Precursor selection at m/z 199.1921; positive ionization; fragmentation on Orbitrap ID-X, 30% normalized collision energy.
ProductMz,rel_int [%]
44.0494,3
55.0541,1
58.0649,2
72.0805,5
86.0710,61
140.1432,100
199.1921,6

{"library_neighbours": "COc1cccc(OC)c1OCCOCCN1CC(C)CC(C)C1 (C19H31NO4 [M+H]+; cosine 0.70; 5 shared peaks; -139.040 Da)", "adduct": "[M+H]+", "formula": "C10H22N4", "fragments": "140.1432 C9H18N+, 86.0710 C3H8N3+, 72.0805 C4H10N+, 44.0494 C2H6N+", "class": "Organonitrogen compounds / Guanidines", "smiles": "NC(N)=NCCN1CCCCCCC1", "name": "guanethidine sulfate"}
